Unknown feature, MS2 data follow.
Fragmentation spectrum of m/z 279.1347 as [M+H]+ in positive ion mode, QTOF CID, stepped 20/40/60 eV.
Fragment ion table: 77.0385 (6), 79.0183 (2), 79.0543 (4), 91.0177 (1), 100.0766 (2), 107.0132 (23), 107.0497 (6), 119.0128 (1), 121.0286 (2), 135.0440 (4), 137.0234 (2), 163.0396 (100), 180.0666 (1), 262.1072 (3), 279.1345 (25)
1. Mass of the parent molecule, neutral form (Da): 278.1267
2. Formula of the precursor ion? C14H19N2O4+
3. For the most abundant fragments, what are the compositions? 163.0396 C9H7O3+, 107.0497 C7H7O+, 107.0132 C6H3O2+
4. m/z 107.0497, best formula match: C7H7O+
5. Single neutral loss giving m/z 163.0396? C5H12N2O
6. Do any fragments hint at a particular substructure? 77.0385 = phenyl
7. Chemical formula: C14H18N2O4
8. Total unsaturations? 7
9. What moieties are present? amide, primary amine, benzene ring, morpholine
10. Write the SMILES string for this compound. NCC1CN(C(=O)c2cccc3c2OCCO3)CCO1
